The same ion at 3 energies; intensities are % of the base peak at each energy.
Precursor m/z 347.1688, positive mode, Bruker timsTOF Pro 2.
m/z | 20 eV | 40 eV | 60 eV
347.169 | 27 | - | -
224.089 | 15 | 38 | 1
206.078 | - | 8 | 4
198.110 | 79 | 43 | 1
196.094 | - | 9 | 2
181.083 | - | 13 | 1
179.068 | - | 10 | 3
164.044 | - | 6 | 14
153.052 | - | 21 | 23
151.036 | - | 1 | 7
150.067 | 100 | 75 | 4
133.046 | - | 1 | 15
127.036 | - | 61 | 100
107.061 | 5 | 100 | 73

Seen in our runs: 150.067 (C7H8N3O+) tops the low-energy scan, 127.036 (C7H5F2+) tops the high-energy scan.
Adduct	[M+H]+
Formula	C18H20F2N4O
Smiles	O=C(NCCc1cnccn1)N1CCCC(c2ccc(F)c(F)c2)C1
